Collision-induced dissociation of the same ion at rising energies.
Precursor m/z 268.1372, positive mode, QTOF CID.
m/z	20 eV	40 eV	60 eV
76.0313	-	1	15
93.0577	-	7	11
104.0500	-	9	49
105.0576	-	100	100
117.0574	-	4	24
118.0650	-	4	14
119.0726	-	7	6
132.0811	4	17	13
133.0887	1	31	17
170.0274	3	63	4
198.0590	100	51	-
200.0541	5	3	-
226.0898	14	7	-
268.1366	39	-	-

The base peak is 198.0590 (C9H12NO2S+) when the collision energy is low and 105.0576 (C7H7N+) when it is high.
{"adduct": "[M+H-H2O]+", "fragments": "226.0898 C11H16NO2S+, 198.0590 C9H12NO2S+, 170.0274 C7H8NO2S+, 133.0887 C9H11N+, 132.0811 C9H10N+, 118.0650 C8H8N+, 105.0576 C7H7N+, 104.0500 C7H6N+", "formula": "C14H23NO3S", "smiles": "CCS(=O)(=O)c1ccc(NCC(C)(O)C(C)C)cc1"}
